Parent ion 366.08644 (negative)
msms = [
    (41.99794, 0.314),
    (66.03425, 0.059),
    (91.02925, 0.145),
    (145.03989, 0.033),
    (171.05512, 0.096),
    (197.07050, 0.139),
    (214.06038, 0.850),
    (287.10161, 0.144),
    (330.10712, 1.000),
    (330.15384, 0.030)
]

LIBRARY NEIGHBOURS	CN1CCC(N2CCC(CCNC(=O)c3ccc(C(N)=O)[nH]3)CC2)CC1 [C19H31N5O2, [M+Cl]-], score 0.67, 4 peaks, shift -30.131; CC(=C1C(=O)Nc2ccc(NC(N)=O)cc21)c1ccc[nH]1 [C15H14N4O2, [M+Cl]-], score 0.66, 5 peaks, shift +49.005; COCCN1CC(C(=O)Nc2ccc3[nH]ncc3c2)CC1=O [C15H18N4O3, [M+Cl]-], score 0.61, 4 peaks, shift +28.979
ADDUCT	[M+Cl]-
CANDIDATE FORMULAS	C12H13F4N7 (+0.6 ppm), C16H17N3O5 (+0.7 ppm), C9H23ClN5O4P (-1.8 ppm), C11H20F3N3O3S (-2.1 ppm); 29 CHNOPSFCl formulas within 5 ppm
FORMULA	C16H17N3O5
CLASS	Pyrimidine nucleosides / Pyrimidine 2-deoxyribonucleosides
SMILES	O=C(Nc1ccn(C2CC(O)C(CO)O2)c(=O)n1)c1ccccc1
NAME	N4-Benzoyl-2'-deoxycytidine
INSTRUMENT	Orbitrap ID-X
COLLISION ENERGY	merged NCE 15/20/60
